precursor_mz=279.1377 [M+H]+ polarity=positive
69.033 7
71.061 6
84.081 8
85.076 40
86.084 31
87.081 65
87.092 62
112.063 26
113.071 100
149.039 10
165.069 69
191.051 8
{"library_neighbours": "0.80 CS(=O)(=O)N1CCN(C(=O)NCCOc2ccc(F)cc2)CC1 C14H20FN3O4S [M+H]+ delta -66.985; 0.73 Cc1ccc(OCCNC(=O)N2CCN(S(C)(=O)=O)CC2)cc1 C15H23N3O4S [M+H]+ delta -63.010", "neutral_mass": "278.1300", "formula": "C11H22N2O4S", "fragments": "165.069 C5H13N2O2S+; 149.039 C4H9N2O2S+; 113.071 C5H9N2O+; 112.063 C5H8N2O+; 87.092 C4H11N2+; 87.081 C5H11O+; 86.084 C4H10N2+; 85.076 C4H9N2+", "smiles": "N1(C(=O)C(CC)OCC)CCN(S(C)(=O)=O)CC1", "instrument": "Bruker timsTOF Pro 2", "collision_energy": "40 eV", "ccs": "156.0"}
